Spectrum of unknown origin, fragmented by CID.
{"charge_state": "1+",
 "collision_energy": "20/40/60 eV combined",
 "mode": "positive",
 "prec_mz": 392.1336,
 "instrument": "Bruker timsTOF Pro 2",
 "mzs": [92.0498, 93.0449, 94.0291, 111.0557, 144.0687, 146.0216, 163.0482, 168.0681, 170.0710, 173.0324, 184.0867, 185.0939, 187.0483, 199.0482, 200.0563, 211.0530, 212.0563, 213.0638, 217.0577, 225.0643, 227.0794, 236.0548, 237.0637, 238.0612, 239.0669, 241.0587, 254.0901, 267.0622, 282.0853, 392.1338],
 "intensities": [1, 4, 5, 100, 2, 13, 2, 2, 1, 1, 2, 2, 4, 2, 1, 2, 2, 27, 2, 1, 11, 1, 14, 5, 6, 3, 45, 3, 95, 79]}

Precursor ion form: [M+H]+
Deduce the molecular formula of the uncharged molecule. C18H16F3N5O2
What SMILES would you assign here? Cc1nn(-c2ccc(C(F)(F)F)cn2)c(C)c1CC(=O)Nc1ncccc1O
